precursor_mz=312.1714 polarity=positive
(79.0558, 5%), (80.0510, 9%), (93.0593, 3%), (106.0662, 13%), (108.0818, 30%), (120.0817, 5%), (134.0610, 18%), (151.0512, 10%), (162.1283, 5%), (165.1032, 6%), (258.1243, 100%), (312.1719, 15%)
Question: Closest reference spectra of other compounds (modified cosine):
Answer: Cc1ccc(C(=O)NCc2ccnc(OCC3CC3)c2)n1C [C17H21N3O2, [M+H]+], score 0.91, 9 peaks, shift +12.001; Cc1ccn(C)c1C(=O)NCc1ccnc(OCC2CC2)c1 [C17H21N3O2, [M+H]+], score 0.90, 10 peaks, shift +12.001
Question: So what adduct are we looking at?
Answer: [M+H]+
Question: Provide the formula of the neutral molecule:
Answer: C18H21N3O2
Question: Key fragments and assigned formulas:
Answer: 258.1243 C14H16N3O2+; 151.0512 C7H7N2O2+; 134.0610 C8H8NO+; 108.0818 C7H10N+; 106.0662 C7H8N+
Question: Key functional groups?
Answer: amide, pyridine
Question: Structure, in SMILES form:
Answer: O=C(NCc1ccnc(OCC2CC2)c1)c1cccn1C1CC1
Question: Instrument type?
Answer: Bruker timsTOF Pro 2
Question: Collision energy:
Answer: 20/40/60 eV combined
Question: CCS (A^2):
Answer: 179.1
